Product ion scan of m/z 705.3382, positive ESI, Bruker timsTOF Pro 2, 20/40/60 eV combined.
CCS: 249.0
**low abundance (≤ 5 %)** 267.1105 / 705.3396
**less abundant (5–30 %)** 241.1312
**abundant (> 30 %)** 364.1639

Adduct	[2M+Na]+
Formula	C19H23N3O3
Fragments	364.1639 C19H23N3NaO3+; 267.1105 C14H16N2NaO2+; 241.1312 C13H18N2NaO+
Smiles	O=C(CNC(=O)N1CCC(Cc2ccccc2)C1)NCc1ccco1
